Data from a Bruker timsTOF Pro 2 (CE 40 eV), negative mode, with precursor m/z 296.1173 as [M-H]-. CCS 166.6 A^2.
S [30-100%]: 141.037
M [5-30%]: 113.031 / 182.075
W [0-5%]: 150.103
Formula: C12H19N5O2S
Smiles: CC(Sc1nnc(C(C)C)n1C1CC1)C(=O)NC(N)=O
